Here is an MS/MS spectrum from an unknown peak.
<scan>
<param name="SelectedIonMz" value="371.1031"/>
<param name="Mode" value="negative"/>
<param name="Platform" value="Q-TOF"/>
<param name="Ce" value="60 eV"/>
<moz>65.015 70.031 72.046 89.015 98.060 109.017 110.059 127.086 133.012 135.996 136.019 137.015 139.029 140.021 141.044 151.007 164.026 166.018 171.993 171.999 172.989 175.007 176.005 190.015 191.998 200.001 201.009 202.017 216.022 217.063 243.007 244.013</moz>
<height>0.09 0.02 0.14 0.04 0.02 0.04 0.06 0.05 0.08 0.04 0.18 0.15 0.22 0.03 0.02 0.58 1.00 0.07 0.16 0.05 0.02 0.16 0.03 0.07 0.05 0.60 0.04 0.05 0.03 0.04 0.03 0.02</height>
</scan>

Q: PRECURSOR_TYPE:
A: [M-H]-
Q: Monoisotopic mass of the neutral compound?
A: 372.1102
Q: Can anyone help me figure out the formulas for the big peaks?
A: 202.017 C10H5ClN3-; 200.001 C10H3ClN3-; 175.007 C9H4ClN2-; 139.029 C9H3N2-; 137.015 C9HN2-; 135.996 C7H3ClN-; 72.046 C3H6NO-; 65.015 C3HN2-
Q: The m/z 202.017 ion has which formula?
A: C10H5ClN3-
Q: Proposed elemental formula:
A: C17H17ClN6O2
Q: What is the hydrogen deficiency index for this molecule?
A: 12
Q: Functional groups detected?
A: amide; nitrile; urea; benzene ring; pyrazole; aryl chloride
Q: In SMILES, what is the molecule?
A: CN(C(=O)Nc1ccn(-c2ccc(Cl)cc2C#N)n1)C1CC(C(N)=O)C1
